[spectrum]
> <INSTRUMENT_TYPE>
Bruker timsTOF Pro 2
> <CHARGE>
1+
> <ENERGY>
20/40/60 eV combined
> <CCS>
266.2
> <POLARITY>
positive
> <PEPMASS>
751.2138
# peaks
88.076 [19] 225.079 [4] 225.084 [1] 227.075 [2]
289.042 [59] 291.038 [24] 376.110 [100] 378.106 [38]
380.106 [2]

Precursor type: [2M+H]+
Monoisotopic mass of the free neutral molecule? 375.1020
What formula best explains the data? C15H22ClN3O4S
Major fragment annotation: 225.079 C11H14ClN2O+, 88.076 C4H10NO+
Candidate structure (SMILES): CCN(CC)C(=O)c1ccc(NS(=O)(=O)N2CC(OC)C2)cc1Cl
